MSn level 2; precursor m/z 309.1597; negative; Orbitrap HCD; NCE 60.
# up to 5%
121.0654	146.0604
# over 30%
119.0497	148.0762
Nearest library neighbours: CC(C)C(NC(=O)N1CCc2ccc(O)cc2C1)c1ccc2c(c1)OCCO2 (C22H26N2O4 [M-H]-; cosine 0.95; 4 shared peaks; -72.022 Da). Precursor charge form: [M-H]-. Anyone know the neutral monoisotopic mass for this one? 310.1681. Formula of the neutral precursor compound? C19H22N2O2. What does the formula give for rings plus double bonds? 10. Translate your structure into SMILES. Cc1cccc(CCNC(=O)N2CCc3ccc(O)cc3C2)c1.
